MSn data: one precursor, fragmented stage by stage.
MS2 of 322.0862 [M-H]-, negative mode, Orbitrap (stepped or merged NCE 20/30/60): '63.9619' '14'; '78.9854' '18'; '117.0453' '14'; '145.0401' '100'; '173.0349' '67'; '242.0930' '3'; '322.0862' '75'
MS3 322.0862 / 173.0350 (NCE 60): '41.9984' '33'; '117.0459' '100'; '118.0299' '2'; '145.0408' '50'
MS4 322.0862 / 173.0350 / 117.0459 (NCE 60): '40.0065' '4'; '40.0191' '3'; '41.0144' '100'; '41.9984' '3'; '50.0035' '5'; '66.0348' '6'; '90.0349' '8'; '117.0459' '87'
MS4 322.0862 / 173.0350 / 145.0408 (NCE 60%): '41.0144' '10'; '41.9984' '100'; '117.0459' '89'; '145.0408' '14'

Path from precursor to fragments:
C14H16N3O4S-, minus C5H11NO2S gives C9H5N2O2-, minus C2O2 gives C7H5N2-
C14H16N3O4S-, minus C5H11NO2S gives C9H5N2O2-, minus CO gives C8H5N2O-
{"formula": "C14H17N3O4S", "smiles": "CS(=O)(=O)C1CCN(C(=O)Cn2c(=O)[nH]c3ccccc32)C1"}
